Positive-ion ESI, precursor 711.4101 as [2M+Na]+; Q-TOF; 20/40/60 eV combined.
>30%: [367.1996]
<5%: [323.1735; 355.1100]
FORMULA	C20H28N2O3
FRAGMENTS	367.1996 C20H28N2NaO3+, 323.1735 C18H24N2NaO2+
SMILES	C1(C)(C)CN(C(=O)C(NC(=O)C2CC2)C(C)O)CC1c1ccccc1
